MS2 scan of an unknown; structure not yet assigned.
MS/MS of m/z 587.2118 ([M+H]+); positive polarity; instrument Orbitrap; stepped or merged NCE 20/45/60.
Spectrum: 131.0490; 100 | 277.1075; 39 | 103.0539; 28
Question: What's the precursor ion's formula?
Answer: C30H35O12+
Question: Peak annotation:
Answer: 277.1075 C15H17O5+; 131.0490 C9H7O+; 103.0539 C8H7+
Question: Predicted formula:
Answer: C30H34O12
Question: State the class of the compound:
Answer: Phenylpropanoids and polyketides > Cinnamic acids and derivatives > Cinnamic acid esters
Question: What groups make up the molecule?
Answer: ester; alcohol; glycoside; benzene ring
Question: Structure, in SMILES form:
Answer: C(=CC(=O)OC1C(O)C(C)OC(OCC2OC(OC(=O)C=Cc3ccccc3)C(O)C(O)C2O)C1O)c1ccccc1
